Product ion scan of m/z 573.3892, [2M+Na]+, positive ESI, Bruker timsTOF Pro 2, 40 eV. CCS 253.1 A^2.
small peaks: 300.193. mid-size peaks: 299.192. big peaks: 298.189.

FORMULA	C16H25N3O
PRECURSOR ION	C32H50N6NaO2+
FRAGMENTS	298.189 C16H25N3NaO+
